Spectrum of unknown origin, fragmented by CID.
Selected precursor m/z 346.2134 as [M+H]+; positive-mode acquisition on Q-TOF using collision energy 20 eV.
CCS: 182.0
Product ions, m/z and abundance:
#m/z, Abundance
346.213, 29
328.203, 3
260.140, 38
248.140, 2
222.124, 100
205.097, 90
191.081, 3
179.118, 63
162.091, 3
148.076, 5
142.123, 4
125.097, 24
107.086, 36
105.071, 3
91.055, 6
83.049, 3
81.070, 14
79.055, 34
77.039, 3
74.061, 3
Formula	C19H27N3O3
Name	3-(2-{[(2-cyclopropyloxan-4-yl)carbamoyl]amino}ethyl)-N-methylbenzamide
Smiles	CNC(=O)c1cccc(CCNC(=O)NC2CCOC(C3CC3)C2)c1
